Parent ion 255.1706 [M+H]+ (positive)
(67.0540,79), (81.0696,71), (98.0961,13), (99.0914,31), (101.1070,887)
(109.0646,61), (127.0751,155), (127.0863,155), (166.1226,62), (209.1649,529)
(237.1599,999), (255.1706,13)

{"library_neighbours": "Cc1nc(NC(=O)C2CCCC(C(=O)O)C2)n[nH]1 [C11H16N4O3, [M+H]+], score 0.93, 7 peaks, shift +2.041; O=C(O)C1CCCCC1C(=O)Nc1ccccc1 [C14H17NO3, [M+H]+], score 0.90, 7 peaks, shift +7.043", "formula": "C13H22N2O3", "fragments": "237.1599 C13H21N2O2+, 209.1649 C12H21N2O+, 166.1226 C10H16NO+, 127.0863 C6H11N2O+, 127.0751 C7H11O2+, 101.1070 C5H13N2+, 81.0696 C6H9+, 67.0540 C5H7+", "smiles": "CN1CCN(C(=O)CC2(C(=O)O)CCCC2)CC1", "instrument": "Orbitrap ID-X", "collision_energy": "NCE 30"}
